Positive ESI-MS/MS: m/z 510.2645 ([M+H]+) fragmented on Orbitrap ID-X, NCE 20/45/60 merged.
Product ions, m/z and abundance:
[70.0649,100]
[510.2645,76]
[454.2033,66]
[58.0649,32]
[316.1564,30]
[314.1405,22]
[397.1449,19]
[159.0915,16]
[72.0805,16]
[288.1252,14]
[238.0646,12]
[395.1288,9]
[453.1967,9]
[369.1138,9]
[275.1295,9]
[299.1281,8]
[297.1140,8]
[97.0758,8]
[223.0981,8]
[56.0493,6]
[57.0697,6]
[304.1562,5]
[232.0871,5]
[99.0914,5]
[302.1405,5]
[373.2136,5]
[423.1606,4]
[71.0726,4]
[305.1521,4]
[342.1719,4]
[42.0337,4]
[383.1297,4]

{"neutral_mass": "509.2573", "precursor_ion": "C26H36N7O2S+", "fragments": "454.2033 C22H28N7O2S+, 397.1449 C19H21N6O2S+, 316.1564 C19H18N5+, 314.1405 C19H16N5+, 159.0915 C10H11N2+, 72.0805 C4H10N+, 70.0649 C4H8N+, 58.0649 C3H8N+", "neutral_losses": "C4H8 (butene) to 454.2033", "formula": "C26H35N7O2S", "rdbe": "13", "class": "Diazinanes / Piperazines", "groups": "tertiary amine; aniline nitrogen; sulfonamide; benzene ring; piperazine; pyrimidine", "smiles": "Cc1cnc(Nc2ccc(N3CCN(C)CC3)cc2)nc1Nc1cccc(S(=O)(=O)NC(C)(C)C)c1"}
